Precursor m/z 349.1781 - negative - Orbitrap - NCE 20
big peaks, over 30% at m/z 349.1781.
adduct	[M-H]-
neutral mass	350.1855
formula	C19H22N6O
